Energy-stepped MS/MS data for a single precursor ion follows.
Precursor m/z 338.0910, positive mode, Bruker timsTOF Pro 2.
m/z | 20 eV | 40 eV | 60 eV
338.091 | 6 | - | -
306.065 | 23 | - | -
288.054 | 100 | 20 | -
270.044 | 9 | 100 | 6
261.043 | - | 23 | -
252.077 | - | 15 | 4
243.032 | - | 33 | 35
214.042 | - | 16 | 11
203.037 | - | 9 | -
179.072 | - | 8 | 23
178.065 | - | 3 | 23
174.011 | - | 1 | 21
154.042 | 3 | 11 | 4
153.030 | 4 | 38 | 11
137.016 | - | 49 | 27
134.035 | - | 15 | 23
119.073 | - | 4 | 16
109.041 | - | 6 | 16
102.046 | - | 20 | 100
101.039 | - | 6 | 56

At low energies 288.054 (C14H11ClN3O2+) dominates the spectrum; 102.046 (C8H6+) does so at high energies.
Adduct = [M+H]+
Fragments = 306.065 C14H13ClN3O3+; 288.054 C14H11ClN3O2+; 270.044 C14H9ClN3O+; 261.043 C13H10ClN2O2+; 252.077 C14H10N3O2+; 243.032 C13H8ClN2O+; 154.042 C8H9ClN+; 153.030 C6H5N2O3+
Formula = C15H16ClN3O4
Smiles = COC(CNC(=O)c1n[nH]c(C)c1C(=O)O)c1cccc(Cl)c1
